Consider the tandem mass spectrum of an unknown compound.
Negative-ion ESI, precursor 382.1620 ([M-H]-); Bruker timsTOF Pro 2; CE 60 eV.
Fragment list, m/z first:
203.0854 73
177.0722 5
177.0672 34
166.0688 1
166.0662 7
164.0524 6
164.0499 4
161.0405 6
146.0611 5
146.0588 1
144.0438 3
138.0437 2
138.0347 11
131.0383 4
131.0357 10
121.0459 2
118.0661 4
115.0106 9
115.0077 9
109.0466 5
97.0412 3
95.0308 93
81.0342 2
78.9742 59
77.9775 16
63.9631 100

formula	C18H26FN3O3S
smiles	O=C(c1ccccc1F)N1CCC(NS(=O)(=O)N2CCCCCC2)CC1
name	N-[1-(2-fluorobenzoyl)piperidin-4-yl]azepane-1-sulfonamide
